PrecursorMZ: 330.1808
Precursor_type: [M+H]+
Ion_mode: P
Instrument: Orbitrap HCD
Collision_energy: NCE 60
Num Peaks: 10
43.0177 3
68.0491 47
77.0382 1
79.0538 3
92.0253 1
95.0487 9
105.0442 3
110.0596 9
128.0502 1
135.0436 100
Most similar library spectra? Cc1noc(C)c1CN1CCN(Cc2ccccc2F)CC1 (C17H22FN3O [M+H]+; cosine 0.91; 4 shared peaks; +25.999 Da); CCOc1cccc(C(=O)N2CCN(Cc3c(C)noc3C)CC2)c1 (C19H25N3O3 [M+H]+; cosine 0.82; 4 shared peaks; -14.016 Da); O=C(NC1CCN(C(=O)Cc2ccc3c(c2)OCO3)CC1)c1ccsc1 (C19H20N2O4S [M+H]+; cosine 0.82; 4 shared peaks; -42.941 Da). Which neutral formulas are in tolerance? C18H23N3O3 (-1.3 ppm), C9H25FN7O3P (-1.6 ppm), C12H29Cl2N5O (-4.2 ppm); 18 CHNOPSFCl formulas within 5 ppm. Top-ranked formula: C18H23N3O3. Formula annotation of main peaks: 135.0436 C8H7O2+; 110.0596 C6H8NO+; 95.0487 C6H7O+; 79.0538 C6H7+; 68.0491 C4H6N+. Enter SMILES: COc1ccccc1C(=O)N1CCN(Cc2c(C)noc2C)CC1.
